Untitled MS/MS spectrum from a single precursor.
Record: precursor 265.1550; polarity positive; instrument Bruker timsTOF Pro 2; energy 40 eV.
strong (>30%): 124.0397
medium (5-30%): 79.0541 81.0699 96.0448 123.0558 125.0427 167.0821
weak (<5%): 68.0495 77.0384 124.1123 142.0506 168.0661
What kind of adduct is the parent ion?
[M+H]+
Monoisotopic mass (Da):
264.1474
Annotated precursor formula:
C14H21N2O3+
Fragment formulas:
167.0821 C8H11N2O2+; 124.0397 C6H6NO2+; 123.0558 C6H7N2O+; 96.0448 C5H6NO+; 81.0699 C6H9+
Which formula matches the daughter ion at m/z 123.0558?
C6H7N2O+
How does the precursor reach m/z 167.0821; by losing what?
C6H10O
MolecularFormula:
C14H20N2O3
Count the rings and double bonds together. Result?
6
Which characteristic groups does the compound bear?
amide; morpholine
What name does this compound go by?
9-(2-ethyl-1,3-oxazole-4-carbonyl)-6-oxa-9-azaspiro[4.5]decane
Which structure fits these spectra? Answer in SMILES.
N1(C(=O)c2coc(CC)n2)CCOC2(CCCC2)C1
